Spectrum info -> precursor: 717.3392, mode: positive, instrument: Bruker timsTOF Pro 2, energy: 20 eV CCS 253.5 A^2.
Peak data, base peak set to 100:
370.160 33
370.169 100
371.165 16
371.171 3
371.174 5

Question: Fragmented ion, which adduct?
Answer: [2M+Na]+
Question: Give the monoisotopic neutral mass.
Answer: 347.1758
Question: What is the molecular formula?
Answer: C17H22FN5O2
Question: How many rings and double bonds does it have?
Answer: 9
